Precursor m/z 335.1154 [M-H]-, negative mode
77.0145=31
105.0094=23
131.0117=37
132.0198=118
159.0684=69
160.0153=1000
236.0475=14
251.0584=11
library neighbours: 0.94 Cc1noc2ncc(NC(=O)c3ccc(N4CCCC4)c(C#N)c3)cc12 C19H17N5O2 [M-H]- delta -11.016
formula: C18H16N4O3
fragments: 160.0153 C7H2N3O2-, 132.0198 C6H2N3O-
smiles: Cc1noc2ncc(NC(=O)c3ccc(NC(=O)C4CC4)cc3)cc12
instrument: Bruker timsTOF Pro 2
collision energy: 60 eV
ccs: 189.7
